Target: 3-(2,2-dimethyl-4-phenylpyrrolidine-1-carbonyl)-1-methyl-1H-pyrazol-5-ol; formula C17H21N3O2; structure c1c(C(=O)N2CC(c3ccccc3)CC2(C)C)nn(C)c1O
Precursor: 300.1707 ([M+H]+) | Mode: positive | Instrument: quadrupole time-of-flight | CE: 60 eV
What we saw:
131.085 20 C10H11+
129.070 63 C10H9+
125.035 999 C5H5N2O2+
117.070 200 C9H9+
115.055 198 C9H7+
91.055 217 C7H7+
68.013 30 C3H2NO+
CCS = 173.7
